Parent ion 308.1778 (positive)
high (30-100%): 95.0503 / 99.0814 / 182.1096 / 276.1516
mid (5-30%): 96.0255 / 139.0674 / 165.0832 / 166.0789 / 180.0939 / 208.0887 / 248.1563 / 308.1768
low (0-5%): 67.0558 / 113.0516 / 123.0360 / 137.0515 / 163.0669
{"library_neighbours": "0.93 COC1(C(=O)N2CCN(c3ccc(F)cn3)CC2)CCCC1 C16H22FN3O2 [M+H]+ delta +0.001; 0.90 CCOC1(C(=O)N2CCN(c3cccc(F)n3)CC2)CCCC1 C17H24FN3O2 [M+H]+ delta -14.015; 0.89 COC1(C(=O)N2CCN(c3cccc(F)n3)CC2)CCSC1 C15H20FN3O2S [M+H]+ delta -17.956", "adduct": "[M+H]+", "neutral_mass": "307.1696", "candidate_formulas": "C16H22FN3O2 (+3.0 ppm), C19H21N3O (+6.7 ppm), C11H20F3N7 (-8.8 ppm), C14H30NO2PS (-9.6 ppm); 17 CHNOPSFCl formulas within 10 ppm", "formula": "C16H22FN3O2", "fragments": "276.1516 C15H19FN3O+; 182.1096 C9H13FN3+; 99.0814 C6H11O+", "smiles": "COC1(C(=O)N2CCN(c3cccc(F)n3)CC2)CCCC1", "instrument": "Bruker timsTOF Pro 2", "collision_energy": "20/40/60 eV combined", "ccs": "170.5"}
